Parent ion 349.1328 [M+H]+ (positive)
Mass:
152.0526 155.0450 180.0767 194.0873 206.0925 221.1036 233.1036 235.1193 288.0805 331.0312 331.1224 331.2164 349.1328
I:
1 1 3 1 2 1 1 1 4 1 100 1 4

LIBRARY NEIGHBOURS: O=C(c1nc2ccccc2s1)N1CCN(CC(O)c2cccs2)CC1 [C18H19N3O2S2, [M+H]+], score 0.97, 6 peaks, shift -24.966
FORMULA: C16H20N4O3S
SMILES: c1cc(C(=O)N2CCN(CC(O)c3cccs3)CC2)nn(C)c1=O
INSTRUMENT: Orbitrap ID-X
COLLISION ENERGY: NCE 20
